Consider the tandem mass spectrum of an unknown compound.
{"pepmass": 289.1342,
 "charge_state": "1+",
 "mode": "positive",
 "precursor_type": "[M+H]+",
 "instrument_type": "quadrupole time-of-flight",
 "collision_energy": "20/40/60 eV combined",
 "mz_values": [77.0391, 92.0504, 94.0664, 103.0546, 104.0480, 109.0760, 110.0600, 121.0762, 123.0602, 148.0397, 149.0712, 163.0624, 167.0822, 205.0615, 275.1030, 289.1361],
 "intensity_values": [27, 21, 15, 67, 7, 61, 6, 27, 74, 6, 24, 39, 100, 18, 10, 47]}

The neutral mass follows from [M+H]+ as 289.1342 - 1.0073 = 288.1269 Da.
Mass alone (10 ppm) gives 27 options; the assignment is C16H17FN2O2, error -1.7 ppm, RDBE 9.
Observed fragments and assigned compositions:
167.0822 C8H11N2O2+, loss of C8H7F
163.0624 C9H9NO2+, loss of C7H9FN
123.0602 C8H8F+, loss of C8H10N2O2
109.0760 C6H9N2+, loss of C10H9FO2
103.0546 C8H7+, loss of C8H11FN2O2
Which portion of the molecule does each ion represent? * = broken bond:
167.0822 *Nc1cccc(NC(=O)CO)c1
123.0602 *C(C)c1cccc(F)c1
109.0760 *Nc1cccc(N*)c1
103.0546 *c1cccc(C(*)C)c1
The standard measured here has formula C16H17FN2O2 and structure CC(Nc1cccc(NC(=O)CO)c1)c1cccc(F)c1.
